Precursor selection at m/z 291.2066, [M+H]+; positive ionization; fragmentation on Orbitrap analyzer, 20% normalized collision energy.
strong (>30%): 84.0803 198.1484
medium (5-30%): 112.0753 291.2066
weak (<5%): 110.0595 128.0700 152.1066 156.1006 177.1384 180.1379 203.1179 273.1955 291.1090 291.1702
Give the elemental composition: C17H26N2O2
Suggested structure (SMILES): C1CCN(C(=O)C(O)C(C)CC)CC1Nc1ccccc1
